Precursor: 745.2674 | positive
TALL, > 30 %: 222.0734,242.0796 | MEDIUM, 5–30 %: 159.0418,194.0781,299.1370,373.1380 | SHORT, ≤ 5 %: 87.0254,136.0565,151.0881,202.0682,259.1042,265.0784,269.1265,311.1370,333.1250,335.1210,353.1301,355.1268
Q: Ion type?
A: [2M+H]+
Q: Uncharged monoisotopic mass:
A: 372.1297
Q: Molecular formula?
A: C17H19F3N2O4
Q: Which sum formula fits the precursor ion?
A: C34H39F6N4O8+
Q: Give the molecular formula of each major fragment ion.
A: 299.1370 C15H18F3N2O+, 265.0784 C13H11F2N2O2+, 194.0781 C11H10F2N+, 159.0418 C8H6F3+
Q: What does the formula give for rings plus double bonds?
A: 8
Q: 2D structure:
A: CC(C)(C(=O)O)C(=O)NC1CC(=O)N(Cc2ccccc2C(F)(F)F)C1
Q: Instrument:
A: Bruker timsTOF Pro 2
Q: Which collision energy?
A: 60 eV
Q: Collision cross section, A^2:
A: 251.9
